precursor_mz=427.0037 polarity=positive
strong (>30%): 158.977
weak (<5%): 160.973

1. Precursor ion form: [M+H]+
2. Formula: C16H12Cl2N4O4S
3. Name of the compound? 3-(2-{[(2,6-dichlorophenyl)methyl]sulfanyl}-7-hydroxy-4-oxo-3,4-dihydropteridin-6-yl)propanoic acid
4. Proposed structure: C(CC(=O)O)c1nc2c(=O)[nH]c(SCc3c(Cl)cccc3Cl)nc2nc1O
5. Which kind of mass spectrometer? Bruker timsTOF Pro 2
6. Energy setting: 40 eV
7. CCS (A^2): 251.8
